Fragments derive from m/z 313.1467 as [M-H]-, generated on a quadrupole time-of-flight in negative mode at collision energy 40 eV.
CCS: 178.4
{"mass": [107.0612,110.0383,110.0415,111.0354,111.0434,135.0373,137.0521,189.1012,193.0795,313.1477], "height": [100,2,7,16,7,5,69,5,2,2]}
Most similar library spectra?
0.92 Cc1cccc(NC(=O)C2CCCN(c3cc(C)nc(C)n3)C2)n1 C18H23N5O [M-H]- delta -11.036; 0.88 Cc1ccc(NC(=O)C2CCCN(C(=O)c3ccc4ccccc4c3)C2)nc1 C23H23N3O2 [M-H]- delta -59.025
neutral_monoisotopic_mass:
314.1543
So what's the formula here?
C17H19FN4O
Proposed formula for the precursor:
C17H18FN4O-
Notes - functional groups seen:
amide, pyridine, piperidine, aryl fluoride
Assigned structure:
c1cc(N2CCCC(C(=O)Nc3ccc(C)cn3)C2)ncc1F
Exam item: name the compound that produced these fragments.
1-(5-fluoropyridin-2-yl)-N-(5-methylpyridin-2-yl)piperidine-3-carboxamide
